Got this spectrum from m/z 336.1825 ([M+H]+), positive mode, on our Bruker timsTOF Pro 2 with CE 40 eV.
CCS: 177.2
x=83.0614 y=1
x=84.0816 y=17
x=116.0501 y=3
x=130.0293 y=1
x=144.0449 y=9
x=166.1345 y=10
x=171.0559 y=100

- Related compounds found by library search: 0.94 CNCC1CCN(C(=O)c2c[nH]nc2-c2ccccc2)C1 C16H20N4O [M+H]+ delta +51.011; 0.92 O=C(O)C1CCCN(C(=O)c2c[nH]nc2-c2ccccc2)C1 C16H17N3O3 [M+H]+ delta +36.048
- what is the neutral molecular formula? C19H21N5O
- Elemental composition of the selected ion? C19H22N5O+
- Which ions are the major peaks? 171.0559 C10H7N2O+, 166.1345 C9H16N3+, 116.0501 C8H6N+, 84.0816 C5H10N+
- Hallmark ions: 84.0816 = tetrahydropyridinium (piperidine type)
- Present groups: amide, benzene ring, piperidine, pyrazole
- Structural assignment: n1cc(C)cn1C1CCN(C(=O)c2c[nH]nc2-c2ccccc2)CC1
- Name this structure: 4-(4-methyl-1H-pyrazol-1-yl)-1-(3-phenyl-1H-pyrazole-4-carbonyl)piperidine
